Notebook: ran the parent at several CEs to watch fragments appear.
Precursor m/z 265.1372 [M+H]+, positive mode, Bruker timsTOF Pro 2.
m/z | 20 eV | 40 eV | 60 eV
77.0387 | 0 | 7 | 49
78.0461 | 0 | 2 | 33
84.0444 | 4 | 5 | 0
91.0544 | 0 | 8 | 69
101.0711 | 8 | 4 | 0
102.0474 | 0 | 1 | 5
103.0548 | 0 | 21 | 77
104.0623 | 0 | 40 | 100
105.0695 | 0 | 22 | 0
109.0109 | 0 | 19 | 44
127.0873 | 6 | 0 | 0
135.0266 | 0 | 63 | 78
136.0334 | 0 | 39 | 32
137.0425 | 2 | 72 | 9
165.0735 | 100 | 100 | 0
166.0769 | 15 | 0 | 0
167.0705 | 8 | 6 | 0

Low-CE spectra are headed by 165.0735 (C10H13S+); high-CE spectra are headed by 104.0623 (C8H8+).
{"fragments": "165.0735 C10H13S+, 137.0425 C8H9S+, 136.0334 C8H8S+, 135.0266 C8H7S+, 109.0109 C6H5S+, 105.0695 C8H9+, 104.0623 C8H8+, 103.0548 C8H7+", "formula": "C14H20N2OS", "smiles": "c1(SCC)ccc(C(C)NC(=O)N2CCC2)cc1"}
